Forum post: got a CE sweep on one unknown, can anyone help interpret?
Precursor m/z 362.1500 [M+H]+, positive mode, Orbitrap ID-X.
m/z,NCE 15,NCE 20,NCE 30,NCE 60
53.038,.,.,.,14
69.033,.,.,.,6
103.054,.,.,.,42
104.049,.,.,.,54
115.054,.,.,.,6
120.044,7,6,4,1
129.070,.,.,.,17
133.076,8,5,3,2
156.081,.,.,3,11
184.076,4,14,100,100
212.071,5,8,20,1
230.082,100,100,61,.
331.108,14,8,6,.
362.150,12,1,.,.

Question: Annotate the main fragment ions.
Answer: 331.108 C20H15N2O3+; 212.071 C13H10NO2+; 184.076 C12H10NO+; 156.081 C11H10N+; 104.049 C7H6N+
Question: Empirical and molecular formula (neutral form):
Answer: C21H19N3O3
Question: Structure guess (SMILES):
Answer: CNC(=O)c1cccc(NC(=O)c2nc(-c3ccccc3)oc2C2CC2)c1
